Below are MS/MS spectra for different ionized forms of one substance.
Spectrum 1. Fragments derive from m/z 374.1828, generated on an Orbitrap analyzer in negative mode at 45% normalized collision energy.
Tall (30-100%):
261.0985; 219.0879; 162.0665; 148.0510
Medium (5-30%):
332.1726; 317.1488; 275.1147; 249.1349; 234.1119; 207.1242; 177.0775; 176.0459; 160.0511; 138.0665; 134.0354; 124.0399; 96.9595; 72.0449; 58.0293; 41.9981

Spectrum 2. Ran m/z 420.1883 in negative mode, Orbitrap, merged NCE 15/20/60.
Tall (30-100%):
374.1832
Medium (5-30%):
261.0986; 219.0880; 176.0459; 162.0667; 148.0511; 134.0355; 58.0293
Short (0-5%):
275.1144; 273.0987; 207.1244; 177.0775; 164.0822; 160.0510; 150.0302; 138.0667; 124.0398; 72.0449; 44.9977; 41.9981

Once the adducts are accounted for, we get 375.1901 from 374.1828 as [M-H]-, 375.1901 from 420.1883 as [M+HCOO]-.
Suggest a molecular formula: C18H25N5O4. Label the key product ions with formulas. from the [M-H]- precursor, 261.0985 C12H13N4O3-, 219.0879 C10H11N4O2-, 162.0665 C8H8N3O-, 148.0510 C7H6N3O-, 58.0293 C2H4NO-. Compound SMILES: COc1ccc(NC(=O)C2CCNC(=O)C2)c(N2CCN(C(C)=O)CC2)n1.
